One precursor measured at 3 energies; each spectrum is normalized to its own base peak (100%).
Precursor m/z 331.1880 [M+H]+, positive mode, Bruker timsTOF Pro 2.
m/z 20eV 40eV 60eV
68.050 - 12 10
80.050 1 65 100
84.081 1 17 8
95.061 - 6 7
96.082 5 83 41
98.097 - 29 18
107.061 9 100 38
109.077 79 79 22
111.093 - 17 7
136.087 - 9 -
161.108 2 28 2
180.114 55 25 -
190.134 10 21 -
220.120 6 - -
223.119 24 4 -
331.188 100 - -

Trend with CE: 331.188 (C16H23N6O2+) dominant early, 80.050 (C5H6N+) dominant late.
FORMULA	C16H22N6O2
SMILES	Cc1ncc(CNC2CCCCN(Cc3nc(C)no3)C2=O)cn1
